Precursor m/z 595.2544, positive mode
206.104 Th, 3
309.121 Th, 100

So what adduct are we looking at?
[2M+Na]+
Formula:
C16H18N2O3
Can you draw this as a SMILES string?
O=C(CCN1C(=O)CCC1=O)NCC=Cc1ccccc1
MS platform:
Bruker timsTOF Pro 2
Collision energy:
60 eV
Collision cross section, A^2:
238.6
